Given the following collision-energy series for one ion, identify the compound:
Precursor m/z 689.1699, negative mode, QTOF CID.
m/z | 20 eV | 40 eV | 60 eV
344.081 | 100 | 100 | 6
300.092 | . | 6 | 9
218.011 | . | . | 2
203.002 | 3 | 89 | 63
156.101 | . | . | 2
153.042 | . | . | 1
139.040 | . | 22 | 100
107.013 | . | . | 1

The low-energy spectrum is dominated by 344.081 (C14H18NO7S-), the high-energy spectrum by 139.040 (C7H7O3-).
Q: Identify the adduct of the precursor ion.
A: [2M-H]-
Q: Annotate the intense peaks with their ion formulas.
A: 344.081 C14H18NO7S-, 203.002 C7H7O5S-, 139.040 C7H7O3-
Q: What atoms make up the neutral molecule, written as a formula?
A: C14H19NO7S
Q: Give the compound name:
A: 1-{[4-(methoxycarbonyl)-5-methylfuran-2-yl]sulfonyl}-2-methylpiperidine-2-carboxylic acid
Q: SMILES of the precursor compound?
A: COC(=O)c1cc(S(=O)(=O)N2CCCCC2(C)C(=O)O)oc1C
